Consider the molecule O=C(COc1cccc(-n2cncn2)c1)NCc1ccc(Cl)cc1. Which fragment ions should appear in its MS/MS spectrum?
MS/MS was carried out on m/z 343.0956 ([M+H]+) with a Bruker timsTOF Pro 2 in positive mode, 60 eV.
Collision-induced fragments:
<79.0416, 1000>
<125.0158, 776> [C7H6Cl+]
<133.0640, 679> [C9H9O+]
<162.0662, 362> [C8H8N3O+]
<106.0531, 336>
<161.0587, 254>
<174.0668, 248> [C9H8N3O+]
CCS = 168.8
